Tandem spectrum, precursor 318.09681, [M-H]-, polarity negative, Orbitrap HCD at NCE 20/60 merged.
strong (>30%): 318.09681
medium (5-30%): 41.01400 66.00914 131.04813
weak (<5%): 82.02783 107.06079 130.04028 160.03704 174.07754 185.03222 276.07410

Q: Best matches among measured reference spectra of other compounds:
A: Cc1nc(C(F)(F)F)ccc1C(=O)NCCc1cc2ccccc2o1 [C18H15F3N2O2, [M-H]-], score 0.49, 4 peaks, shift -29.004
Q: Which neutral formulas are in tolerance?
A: C15H12F3N5 (-1.2 ppm), C11H18ClN5O4 (-2.0 ppm), C14H19F2NO3S (-4.0 ppm); 26 CHNOPSFCl formulas within 5 ppm
Q: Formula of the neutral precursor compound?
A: C15H12F3N5
Q: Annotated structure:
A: FC(F)(F)c1cccc(Nc2c3c(nc4ncnn24)CCC3)c1
